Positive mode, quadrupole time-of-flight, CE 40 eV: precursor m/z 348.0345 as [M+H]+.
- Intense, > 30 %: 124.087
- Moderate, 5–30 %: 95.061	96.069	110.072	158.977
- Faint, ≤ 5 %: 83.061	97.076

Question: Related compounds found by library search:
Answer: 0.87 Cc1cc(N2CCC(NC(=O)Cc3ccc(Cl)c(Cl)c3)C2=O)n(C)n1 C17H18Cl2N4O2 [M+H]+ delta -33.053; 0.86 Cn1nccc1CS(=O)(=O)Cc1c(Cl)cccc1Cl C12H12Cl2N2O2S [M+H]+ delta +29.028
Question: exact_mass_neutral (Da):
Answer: 347.0262
Question: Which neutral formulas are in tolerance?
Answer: C10H14N5O3PS2 (-1.0 ppm), C11H5F4N5O4 (-1.6 ppm), C8H12ClF2N5O4S (+1.6 ppm), C13H15Cl2N3O2S (+2.9 ppm), C11H17Cl2FNO4P (+4.6 ppm); 115 CHNOPSFCl formulas within 10 ppm
Question: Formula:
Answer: C13H15Cl2N3O2S
Question: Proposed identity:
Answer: 1-(2,6-dichlorophenyl)-N-methyl-N-[(1-methyl-1H-pyrazol-4-yl)methyl]methanesulfonamide
Question: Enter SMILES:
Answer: CN(Cc1cnn(C)c1)S(=O)(=O)Cc1c(Cl)cccc1Cl
